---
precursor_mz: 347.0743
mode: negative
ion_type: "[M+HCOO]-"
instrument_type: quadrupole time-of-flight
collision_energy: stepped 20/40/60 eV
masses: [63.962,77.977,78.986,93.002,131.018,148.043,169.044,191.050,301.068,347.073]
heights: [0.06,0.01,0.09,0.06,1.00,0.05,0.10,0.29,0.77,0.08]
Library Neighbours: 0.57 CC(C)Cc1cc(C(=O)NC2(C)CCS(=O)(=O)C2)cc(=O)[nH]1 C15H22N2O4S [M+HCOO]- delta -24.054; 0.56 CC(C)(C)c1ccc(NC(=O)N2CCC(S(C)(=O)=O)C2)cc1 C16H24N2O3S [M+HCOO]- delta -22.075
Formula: C12H18N2O3S2
Precursor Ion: C13H19N2O5S2-
Neutral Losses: CH2O2 (formic acid from the adduct) to 301.068
Smiles: O=C(NCCc1cccs1)NC1CCCS(=O)(=O)C1
Name: 1-(1,1-dioxo-1lambda6-thian-3-yl)-3-[2-(thiophen-2-yl)ethyl]urea
